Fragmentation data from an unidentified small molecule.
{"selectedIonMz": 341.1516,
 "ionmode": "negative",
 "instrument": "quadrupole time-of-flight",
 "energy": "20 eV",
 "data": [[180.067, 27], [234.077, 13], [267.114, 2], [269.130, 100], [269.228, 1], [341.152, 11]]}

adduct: [M-H]-
formula: C19H22N2O4
smiles: Cc1cccc(NC(=O)C(C)Oc2cccc(C(=O)NCCO)c2)c1
